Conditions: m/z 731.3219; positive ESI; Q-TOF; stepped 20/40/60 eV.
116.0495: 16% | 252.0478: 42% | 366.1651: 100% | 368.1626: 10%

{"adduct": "[2M+H]+", "formula": "C21H23N3OS", "rdbe": "12", "groups": "amide; tertiary amine; nitrile; thioether; benzene ring; piperazine", "smiles": "CCN1CCN(C(=O)c2ccccc2SCc2ccc(C#N)cc2)CC1"}
